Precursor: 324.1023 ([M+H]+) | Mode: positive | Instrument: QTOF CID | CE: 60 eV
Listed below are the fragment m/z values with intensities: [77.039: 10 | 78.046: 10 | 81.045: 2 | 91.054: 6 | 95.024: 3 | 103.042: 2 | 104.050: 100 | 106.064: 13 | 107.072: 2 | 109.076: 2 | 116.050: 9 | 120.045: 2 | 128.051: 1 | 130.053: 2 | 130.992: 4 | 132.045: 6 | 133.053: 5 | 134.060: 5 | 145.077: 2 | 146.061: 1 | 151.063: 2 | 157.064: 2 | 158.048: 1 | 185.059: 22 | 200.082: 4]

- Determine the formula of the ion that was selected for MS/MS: C14H18N3O4S+
- Give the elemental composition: C14H17N3O4S
- Count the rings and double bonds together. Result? 8
- Does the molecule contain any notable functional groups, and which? carboxylic acid, aniline nitrogen, sulfonamide, benzene ring, imidazole
- Structural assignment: CC(C)n1cnc(S(=O)(=O)N(C)c2ccccc2C(=O)O)c1
- So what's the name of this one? 2-[N-methyl-1-(propan-2-yl)-1H-imidazole-4-sulfonamido]benzoic acid
